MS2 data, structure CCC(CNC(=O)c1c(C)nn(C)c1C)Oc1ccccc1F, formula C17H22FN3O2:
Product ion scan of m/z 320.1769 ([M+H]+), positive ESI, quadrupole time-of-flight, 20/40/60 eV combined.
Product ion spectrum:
m/z:
320.178 194.129 152.082 137.108 137.071 135.056 111.092 110.084
Relative intensity:
100.0 12.7 21.1 8.9 20.8 18.8 25.5 14.9
ann:
[C17H23FN3O2+] [C10H16N3O+] [C7H10N3O+] - [C7H9N2O+] [C7H7N2O+] [C6H11N2+] [C6H10N2+]
